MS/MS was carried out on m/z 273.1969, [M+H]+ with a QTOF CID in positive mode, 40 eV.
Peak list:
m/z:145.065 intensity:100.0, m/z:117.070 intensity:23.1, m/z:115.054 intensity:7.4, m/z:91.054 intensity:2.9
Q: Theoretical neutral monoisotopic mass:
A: 272.1889
Q: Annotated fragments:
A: 145.065 C10H9O+; 117.070 C9H9+; 115.054 C9H7+
Q: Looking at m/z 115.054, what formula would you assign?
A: C9H7+
Q: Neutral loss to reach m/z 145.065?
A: C7H16N2
Q: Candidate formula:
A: C17H24N2O
Q: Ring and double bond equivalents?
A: 7
Q: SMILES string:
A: CN(C)C(CNC(=O)c1ccc2c(c1)CCC2)C1CC1
Q: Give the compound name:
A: N-[2-cyclopropyl-2-(dimethylamino)ethyl]-2,3-dihydro-1H-indene-5-carboxamide
